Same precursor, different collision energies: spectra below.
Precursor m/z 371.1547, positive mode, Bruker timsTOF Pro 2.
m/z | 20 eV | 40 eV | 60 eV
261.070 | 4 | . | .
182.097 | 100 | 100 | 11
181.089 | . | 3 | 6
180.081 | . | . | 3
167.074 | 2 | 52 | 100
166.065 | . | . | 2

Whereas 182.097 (C13H12N+) is the most intense fragment under gentle conditions, 167.074 (C12H9N+) prevails under harsh ones.
State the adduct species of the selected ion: [M+H]+
Determine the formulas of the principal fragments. 182.097 C13H12N+, 167.074 C12H9N+
Which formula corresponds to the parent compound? C19H22N4O2S
SMILES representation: Cc1ccc(C(NS(=O)(=O)c2c(C)nn(C)c2C)c2ccccn2)cc1
